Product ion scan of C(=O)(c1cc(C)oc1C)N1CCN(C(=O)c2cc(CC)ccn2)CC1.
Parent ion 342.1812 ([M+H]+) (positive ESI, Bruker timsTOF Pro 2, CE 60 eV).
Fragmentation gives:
mz=123.045 int=1.000 [C7H7O2+] / mz=106.065 int=0.109 [C7H8N+] / mz=95.049 int=0.071 [C6H7O+] / mz=81.034 int=0.275 [C5H5O+] / mz=79.054 int=0.031 [C6H7+] / mz=77.038 int=0.037 [C6H5+]
CCS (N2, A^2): 181.2
